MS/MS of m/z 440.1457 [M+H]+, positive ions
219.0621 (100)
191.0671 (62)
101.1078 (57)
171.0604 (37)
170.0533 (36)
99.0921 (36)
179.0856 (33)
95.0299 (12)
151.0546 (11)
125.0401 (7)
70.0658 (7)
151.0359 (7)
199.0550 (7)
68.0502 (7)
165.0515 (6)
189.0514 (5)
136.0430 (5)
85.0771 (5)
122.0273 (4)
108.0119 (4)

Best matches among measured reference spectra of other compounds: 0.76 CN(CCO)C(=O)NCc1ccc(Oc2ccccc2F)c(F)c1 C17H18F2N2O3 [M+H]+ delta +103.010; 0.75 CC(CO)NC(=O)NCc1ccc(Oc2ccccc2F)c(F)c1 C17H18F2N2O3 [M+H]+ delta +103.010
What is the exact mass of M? 439.1377
Formula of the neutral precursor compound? C20H23F2N3O4S
Which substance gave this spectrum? N-{[3-fluoro-4-(2-fluorophenoxy)phenyl]methyl}-4-methanesulfonyl-1,4-diazepane-1-carboxamide
Structure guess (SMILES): CS(=O)(=O)N1CCCN(C(=O)NCc2ccc(Oc3ccccc3F)c(F)c2)CC1
Instrument: Bruker timsTOF Pro 2
CE: 60 eV
Collision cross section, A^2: 198.6
